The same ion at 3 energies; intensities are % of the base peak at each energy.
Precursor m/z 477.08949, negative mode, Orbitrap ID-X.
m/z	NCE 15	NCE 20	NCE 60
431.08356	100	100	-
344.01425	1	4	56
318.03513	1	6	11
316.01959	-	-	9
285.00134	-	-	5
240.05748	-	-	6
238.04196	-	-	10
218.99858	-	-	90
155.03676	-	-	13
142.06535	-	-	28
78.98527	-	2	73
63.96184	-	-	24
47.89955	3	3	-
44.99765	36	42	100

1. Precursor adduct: [M+HCOO]-
2. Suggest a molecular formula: C21H21ClN2O4S
3. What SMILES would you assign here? O=C(CS(=O)(=O)c1cn(Cc2ccc(Cl)cc2)c2ccccc12)N1CCOCC1
